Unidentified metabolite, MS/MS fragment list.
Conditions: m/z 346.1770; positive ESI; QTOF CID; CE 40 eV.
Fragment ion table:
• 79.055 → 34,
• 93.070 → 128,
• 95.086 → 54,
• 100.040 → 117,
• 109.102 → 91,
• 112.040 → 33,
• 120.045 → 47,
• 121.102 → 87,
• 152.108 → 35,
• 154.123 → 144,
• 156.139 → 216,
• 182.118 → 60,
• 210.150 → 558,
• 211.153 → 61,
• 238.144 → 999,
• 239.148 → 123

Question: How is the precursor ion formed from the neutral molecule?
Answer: [M+H]+
Question: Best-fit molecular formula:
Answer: C18H23N3O4
Question: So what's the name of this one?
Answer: 3-[3-(furan-2-yl)-1,2,4-oxadiazol-5-yl]-1-[4-(oxolan-3-yl)piperidin-1-yl]propan-1-one
Question: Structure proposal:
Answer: O=C(CCc1nc(-c2ccco2)no1)N1CCC(C2CCOC2)CC1
